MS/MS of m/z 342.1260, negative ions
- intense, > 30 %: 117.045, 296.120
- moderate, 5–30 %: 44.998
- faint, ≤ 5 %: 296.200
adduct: [M+HCOO]-
formula: C17H16FN3O
fragments: 296.120 C17H15FN3O-, 117.045 C7H5N2-
groups: amide, benzene ring, pyrazole, aryl fluoride
smiles: CC(Cn1ncc2ccccc21)C(=O)Nc1ccc(F)cc1
instrument: Orbitrap ID-X
collision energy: merged NCE 15/20/60
